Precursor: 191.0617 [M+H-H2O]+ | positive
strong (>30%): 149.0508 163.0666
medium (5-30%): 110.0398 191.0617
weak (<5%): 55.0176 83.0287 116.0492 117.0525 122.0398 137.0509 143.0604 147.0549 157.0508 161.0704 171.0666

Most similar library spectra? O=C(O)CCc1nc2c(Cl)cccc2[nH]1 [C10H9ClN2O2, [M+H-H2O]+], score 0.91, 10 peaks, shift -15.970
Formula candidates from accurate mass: C10H9FN2O2 (+0.9 ppm), C12H13ClO (-2.4 ppm), C7H10F2N2O3 (-4.6 ppm), C5H10ClFN6 (+5.0 ppm); 5 CHNOPSFCl formulas within 5 ppm
Molecular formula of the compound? C10H9FN2O2
Assign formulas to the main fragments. 163.0666 C9H8FN2+, 149.0508 C8H6FN2+, 137.0509 C7H6FN2+
Structure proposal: O=C(O)CCc1nc2c(F)cccc2[nH]1
MS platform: Orbitrap ID-X
CE: NCE 45
